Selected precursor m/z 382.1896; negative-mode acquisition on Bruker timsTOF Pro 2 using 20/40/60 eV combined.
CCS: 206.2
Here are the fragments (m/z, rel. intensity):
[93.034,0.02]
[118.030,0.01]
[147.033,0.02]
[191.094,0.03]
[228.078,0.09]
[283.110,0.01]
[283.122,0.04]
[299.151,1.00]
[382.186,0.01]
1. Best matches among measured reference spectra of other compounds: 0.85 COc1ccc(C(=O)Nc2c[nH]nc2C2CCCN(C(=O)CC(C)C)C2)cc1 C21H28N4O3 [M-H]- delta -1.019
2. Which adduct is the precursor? [M-H]-
3. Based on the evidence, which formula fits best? C20H25N5O3
4. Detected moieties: amide, methoxy, urea, benzene ring, piperidine, pyrazole
5. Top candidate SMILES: O(C)c1ccc(C(=O)Nc2c[nH]nc2C2CCCN(C(=O)NC3CC3)C2)cc1
